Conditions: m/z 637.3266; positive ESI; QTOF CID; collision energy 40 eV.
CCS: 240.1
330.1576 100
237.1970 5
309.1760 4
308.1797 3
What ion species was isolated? [2M+Na]+
Chemical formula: C19H21N3O
Give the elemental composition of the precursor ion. C38H42N6NaO2+
